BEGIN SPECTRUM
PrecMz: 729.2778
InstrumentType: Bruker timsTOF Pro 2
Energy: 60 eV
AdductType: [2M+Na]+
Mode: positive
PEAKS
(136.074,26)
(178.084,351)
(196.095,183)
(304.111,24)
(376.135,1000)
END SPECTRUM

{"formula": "C18H21F2NO4", "name": "3-{1-[2-(2,6-difluorophenyl)cyclopropyl]-N-[(oxolan-2-yl)methyl]formamido}propanoic acid", "smiles": "O=C(O)CCN(CC1CCCO1)C(=O)C1CC1c1c(F)cccc1F"}
